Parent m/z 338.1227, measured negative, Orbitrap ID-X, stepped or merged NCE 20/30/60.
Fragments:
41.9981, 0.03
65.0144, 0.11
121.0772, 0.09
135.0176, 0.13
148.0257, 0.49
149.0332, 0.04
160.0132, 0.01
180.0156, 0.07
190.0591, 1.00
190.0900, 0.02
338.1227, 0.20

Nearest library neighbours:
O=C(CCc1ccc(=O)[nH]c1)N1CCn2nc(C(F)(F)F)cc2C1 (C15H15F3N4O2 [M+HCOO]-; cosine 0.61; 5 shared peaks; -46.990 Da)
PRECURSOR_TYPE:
[M-H]-
Which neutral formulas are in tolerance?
C14H27Cl2N3S (-0.9 ppm), C15H16F3N5O (-2.1 ppm), C7H18ClF4N9 (-3.0 ppm), C9H21ClF3N5O3 (+4.3 ppm); 24 CHNOPSFCl formulas within 5 ppm
Elemental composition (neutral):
C15H16F3N5O
For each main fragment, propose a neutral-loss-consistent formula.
190.0591 C7H7F3N3-; 149.0332 C5H4F3N2-; 135.0176 C4H2F3N2-; 121.0772 C7H9N2-; 65.0144 C3HN2-
Write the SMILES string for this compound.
Cc1cc(NC(=O)N2CCn3nc(C(F)(F)F)cc3C2)cc(C)n1
